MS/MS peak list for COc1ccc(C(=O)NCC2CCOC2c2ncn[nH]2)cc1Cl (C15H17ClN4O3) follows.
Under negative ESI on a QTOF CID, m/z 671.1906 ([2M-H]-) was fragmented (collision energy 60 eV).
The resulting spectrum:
ABUNDANT (> 30 %): 335.0918
LESS ABUNDANT (5–30 %): 108.0574, 138.0683, 184.0185
LOW ABUNDANCE (≤ 5 %): 126.9965, 182.0024
